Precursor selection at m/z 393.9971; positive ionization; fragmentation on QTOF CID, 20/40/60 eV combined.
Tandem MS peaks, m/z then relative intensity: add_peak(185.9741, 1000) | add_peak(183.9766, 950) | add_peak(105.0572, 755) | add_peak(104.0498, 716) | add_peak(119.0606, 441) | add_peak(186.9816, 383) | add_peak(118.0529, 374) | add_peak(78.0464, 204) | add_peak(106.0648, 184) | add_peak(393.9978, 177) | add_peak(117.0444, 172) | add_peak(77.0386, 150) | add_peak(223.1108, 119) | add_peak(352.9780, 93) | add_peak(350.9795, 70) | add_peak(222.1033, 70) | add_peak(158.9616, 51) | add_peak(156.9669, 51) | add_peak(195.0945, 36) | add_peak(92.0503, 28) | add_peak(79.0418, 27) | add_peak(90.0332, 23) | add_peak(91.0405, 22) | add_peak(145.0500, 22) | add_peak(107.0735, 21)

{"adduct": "[M+H]+", "precursor_ion": "C14H13BrN5O2S+", "fragments": "183.9766 C7H7BrN+; 106.0648 C7H8N+; 105.0572 C7H7N+; 104.0498 C7H6N+; 78.0464 C6H6+; 77.0386 C6H5+", "formula": "C14H12BrN5O2S", "smiles": "Cc1cc(NS(=O)(=O)c2cccc(-n3cnnn3)c2)ccc1Br", "name": "N-(4-bromo-3-methylphenyl)-3-(1H-1,2,3,4-tetrazol-1-yl)benzene-1-sulfonamide"}
